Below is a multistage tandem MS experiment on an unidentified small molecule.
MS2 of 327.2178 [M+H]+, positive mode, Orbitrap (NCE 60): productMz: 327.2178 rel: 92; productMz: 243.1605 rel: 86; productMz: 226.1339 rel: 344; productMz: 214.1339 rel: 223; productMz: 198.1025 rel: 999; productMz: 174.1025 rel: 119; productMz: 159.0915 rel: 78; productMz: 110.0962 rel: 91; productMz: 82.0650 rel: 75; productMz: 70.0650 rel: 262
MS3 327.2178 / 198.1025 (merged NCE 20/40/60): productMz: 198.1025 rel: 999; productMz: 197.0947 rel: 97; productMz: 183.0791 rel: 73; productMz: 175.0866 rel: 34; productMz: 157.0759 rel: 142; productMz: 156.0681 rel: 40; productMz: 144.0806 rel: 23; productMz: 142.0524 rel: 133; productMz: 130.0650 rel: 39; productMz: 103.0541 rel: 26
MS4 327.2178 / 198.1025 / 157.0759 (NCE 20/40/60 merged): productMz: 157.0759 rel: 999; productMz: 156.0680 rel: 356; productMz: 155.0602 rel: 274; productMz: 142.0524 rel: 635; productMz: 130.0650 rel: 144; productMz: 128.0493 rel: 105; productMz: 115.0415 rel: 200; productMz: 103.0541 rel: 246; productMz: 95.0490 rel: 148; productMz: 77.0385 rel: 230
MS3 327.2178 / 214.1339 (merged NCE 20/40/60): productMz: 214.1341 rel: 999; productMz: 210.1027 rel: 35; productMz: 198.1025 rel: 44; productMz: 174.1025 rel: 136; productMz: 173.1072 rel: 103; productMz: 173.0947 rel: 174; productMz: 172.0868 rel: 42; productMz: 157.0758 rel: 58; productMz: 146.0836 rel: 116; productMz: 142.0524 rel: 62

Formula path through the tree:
C19H27N4O+, minus C7H15NO gives C12H12N3+, minus C2H3N gives C10H9N2+
C19H27N4O+, minus C6H11NO gives C13H16N3+
- Composition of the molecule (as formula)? C19H26N4O
- Which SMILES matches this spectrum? Cc1cc(C)c2ccc(NC3CCN(C4CCOCC4)C3)nc2n1
